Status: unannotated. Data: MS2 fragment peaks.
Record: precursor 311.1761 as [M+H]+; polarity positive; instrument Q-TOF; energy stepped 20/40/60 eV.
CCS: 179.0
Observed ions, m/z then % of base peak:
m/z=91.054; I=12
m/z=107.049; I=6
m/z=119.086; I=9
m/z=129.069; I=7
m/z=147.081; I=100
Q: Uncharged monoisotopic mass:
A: 310.1681
Q: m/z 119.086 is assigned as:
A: C9H11+
Q: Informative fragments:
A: 107.049 = hydroxybenzyl, 91.054 = benzyl/tropylium
Q: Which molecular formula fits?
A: C19H22N2O2
Q: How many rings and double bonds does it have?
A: 10
Q: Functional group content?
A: amide; tertiary amine; benzene ring
Q: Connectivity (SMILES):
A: C=CCOc1ccc(CN(C)C(C(N)=O)c2ccccc2)cc1
